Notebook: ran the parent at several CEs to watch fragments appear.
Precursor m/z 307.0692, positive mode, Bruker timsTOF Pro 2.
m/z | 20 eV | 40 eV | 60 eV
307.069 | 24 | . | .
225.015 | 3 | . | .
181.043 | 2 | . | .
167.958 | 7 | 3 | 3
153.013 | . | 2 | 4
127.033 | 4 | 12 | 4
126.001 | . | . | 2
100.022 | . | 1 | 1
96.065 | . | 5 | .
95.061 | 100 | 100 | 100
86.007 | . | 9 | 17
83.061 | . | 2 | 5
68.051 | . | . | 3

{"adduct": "[M+H]+", "formula": "C13H14N4OS2", "smiles": "CCn1c(SCc2cnn(C)c2)nc2ccsc2c1=O"}
